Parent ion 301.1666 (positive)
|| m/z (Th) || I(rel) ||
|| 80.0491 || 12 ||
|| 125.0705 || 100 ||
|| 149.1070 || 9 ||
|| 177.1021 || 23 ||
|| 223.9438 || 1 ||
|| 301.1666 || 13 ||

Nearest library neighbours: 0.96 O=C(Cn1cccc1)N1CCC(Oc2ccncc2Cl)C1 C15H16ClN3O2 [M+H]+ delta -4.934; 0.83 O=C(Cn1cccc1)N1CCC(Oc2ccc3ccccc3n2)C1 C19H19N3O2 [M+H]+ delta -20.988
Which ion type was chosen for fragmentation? [M+H]+
What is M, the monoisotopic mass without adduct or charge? 300.1586
Possible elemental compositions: C16H20N4O2 (+2.3 ppm), C12H25FO7 (+3.0 ppm), C8H24N6O4S (+4.5 ppm); 12 CHNOPSFCl formulas within 5 ppm
Q: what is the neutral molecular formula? C16H20N4O2
Interpreted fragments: 177.1021 C10H13N2O+, 149.1070 C9H13N2+, 125.0705 C6H9N2O+, 80.0491 C5H6N+
Seeing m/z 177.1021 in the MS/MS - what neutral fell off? C6H8N2O
SMILES: Cc1cc(OC2CCN(C(=O)Cn3cccc3)C2)nc(C)n1
Structure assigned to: 1-{3-[(2,6-dimethylpyrimidin-4-yl)oxy]pyrrolidin-1-yl}-2-(1H-pyrrol-1-yl)ethan-1-one
Instrument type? Orbitrap ID-X
Energy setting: NCE 20%
